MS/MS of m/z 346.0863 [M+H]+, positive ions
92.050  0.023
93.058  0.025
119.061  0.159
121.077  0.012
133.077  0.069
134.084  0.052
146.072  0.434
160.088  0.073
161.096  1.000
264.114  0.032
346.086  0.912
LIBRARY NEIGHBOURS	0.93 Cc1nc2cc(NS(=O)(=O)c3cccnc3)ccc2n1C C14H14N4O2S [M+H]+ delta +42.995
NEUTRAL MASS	345.0783
FORMULA	C16H15N3O4S
SMILES	Cc1c2ccc(NS(=O)(=O)c3ccc(C(=O)O)cc3)cc2nn1C
NAME	4-[(2,3-dimethyl-2H-indazol-6-yl)sulfamoyl]benzoic acid
INSTRUMENT	Bruker timsTOF Pro 2
COLLISION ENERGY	stepped 20/40/60 eV
CCS	186.2
